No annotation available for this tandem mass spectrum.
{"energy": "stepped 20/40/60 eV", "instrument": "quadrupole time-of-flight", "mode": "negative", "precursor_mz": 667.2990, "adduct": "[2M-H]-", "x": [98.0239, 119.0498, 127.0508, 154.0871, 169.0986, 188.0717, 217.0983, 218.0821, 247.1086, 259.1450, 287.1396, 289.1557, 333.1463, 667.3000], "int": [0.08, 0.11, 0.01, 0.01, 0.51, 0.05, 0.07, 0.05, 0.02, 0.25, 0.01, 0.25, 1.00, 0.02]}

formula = C17H22N2O5
smiles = COc1ccc(CNC(=O)C2CC(=O)N(C(C)C)C2)cc1C(=O)O
